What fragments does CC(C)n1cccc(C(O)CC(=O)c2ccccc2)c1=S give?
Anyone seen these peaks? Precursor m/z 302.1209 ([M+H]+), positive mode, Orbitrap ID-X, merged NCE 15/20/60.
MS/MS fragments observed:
ABUNDANT (30-100%):
105.033 284.110
LESS ABUNDANT (5-30%):
95.049 140.016 182.063 242.063
LOW ABUNDANCE (0-5%):
62.018 77.038 208.076 251.130
